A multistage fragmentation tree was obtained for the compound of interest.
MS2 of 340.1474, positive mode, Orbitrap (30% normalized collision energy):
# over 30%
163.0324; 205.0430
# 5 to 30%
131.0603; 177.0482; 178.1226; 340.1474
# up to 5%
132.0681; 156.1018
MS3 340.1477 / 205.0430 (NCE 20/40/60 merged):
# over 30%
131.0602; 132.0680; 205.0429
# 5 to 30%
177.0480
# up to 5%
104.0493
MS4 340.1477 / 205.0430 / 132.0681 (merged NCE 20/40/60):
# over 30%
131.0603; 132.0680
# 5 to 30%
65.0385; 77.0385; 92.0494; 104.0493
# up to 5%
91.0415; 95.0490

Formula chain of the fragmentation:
C19H22N3OS+, minus C9H13N gives C10H9N2OS+, minus C2HOS gives C8H8N2+
ADDUCT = [M+H]+
FORMULA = C19H21N3OS
NAME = 2-[(1H-benzimidazol-2-ylmethyl)sulfanyl]-N-mesitylacetamide
SMILES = c1(CSCC(=O)Nc2c(C)cc(C)cc2C)nc2ccccc2[nH]1
